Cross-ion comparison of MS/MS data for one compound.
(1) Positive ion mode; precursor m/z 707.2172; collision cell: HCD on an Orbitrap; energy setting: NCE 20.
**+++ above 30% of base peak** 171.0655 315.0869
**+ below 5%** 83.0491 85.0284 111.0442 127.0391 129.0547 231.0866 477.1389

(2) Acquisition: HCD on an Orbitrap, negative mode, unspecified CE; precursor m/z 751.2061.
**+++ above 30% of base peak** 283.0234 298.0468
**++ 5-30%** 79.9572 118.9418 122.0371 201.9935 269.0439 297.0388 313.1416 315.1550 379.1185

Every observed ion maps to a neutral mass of 706.2099 from 707.2172 as [M+H]+; 706.2079 from 751.2061 as [M+HCOO]-.
Formula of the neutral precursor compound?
C33H38O17
Propose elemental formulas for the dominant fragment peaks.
from the [M+HCOO]- precursor, 298.0468 C16H10O6-, 297.0388 C16H9O6-, 269.0439 C15H9O5-, 122.0371 C7H6O2-
Proposed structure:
COc1ccc(-c2cc(=O)c3c(O)c(OC)c(OC4OC(COC5OC(C)C(O)C(OC(C)=O)C5OC(C)=O)C(O)C(O)C4O)cc3o2)cc1
Structure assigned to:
Isolinariinn C
